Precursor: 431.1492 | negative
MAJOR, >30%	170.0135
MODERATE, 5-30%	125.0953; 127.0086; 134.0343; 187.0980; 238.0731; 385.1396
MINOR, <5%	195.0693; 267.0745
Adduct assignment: [M+HCOO]-
Which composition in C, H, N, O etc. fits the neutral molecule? C20H23ClN4O2
Interpreted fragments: 238.0731 C11H13ClN3O-, 170.0135 C6H5ClN3O-, 127.0086 C5H4ClN2-
Structure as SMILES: Cc1ccc(CNC(=O)C2CCN(c3ncc(C(N)=O)cc3Cl)CC2)cc1
Instrument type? Bruker timsTOF Pro 2
CE: 40 eV
Collision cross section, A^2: 202.4
